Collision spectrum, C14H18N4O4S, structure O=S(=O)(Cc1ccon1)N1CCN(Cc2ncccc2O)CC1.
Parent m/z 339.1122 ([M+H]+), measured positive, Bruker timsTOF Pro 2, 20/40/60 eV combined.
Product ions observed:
80.0495 35
85.0761 13
86.0835 5
87.0916 34
99.0919 5
108.0447 100
194.1293 9
232.0754 94
234.0727 7
244.0753 6
339.1123 90
Collision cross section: 175.6
